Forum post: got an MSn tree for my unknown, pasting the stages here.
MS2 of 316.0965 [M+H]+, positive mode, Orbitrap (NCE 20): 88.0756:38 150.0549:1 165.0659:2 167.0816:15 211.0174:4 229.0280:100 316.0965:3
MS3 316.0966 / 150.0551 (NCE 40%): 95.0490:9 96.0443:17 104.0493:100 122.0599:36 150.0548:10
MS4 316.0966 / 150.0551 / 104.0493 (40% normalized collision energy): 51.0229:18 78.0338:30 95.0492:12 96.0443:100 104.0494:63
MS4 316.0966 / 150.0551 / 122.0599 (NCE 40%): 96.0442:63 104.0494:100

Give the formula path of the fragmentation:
C12H18N3O5S+, minus C4H10N2O3S gives C8H8NO2+, minus CH2O2 gives C7H6N+
C12H18N3O5S+, minus C4H10N2O3S gives C8H8NO2+, minus CO gives C7H8NO+
Q: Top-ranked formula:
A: C12H17N3O5S
Q: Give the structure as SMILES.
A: O=C(O)c1cccc(CCNS(=O)(=O)N2CCOCC2)n1
